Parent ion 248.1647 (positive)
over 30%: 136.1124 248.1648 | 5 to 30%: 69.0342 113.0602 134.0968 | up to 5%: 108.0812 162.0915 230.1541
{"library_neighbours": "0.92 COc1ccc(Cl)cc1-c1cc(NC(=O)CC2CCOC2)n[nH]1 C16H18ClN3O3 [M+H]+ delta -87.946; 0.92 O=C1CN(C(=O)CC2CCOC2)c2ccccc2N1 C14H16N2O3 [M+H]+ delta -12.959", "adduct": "[M+H]+", "candidate_formulas": "C15H21NO2 (+0.8 ppm), C8H21N7S (-2.0 ppm), C8H18FN7O (+7.0 ppm); 5 CHNOPSFCl formulas within 10 ppm", "formula": "C15H21NO2", "groups": "amide; benzene ring", "smiles": "CCc1cc(NC(=O)CC2CCOC2)ccc1C", "instrument": "Bruker timsTOF Pro 2", "collision_energy": "20 eV", "ccs": "163.0"}
